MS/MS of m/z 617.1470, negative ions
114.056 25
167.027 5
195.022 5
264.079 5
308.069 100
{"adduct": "[2M-H]-", "formula": "C15H16ClNO4", "smiles": "O=C(NC1(C(=O)O)CCC1)C1COc2ccc(Cl)cc2C1", "instrument": "Bruker timsTOF Pro 2", "collision_energy": "stepped 20/40/60 eV", "ccs": "244.7"}
